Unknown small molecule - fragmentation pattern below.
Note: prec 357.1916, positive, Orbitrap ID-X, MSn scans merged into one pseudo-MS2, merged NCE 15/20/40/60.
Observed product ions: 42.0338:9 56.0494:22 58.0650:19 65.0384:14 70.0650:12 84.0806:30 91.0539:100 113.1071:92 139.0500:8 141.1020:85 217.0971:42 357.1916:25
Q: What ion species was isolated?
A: [M+H]+
Q: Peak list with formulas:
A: 141.1020 C7H13N2O+, 113.1071 C6H13N2+, 91.0539 C7H7+
Q: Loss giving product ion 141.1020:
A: C12H12N2O2
Q: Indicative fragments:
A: 91.0539 = benzyl/tropylium; 70.0650 = pyrrolinium (proline/pyrrolidine immonium)
Q: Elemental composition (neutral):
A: C19H24N4O3
Q: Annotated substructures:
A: lactam, urea, benzene ring, piperazine
Q: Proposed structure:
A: O=C(NC1CCN(Cc2ccccc2)C1=O)N1CCN(C2CC2)C(=O)C1
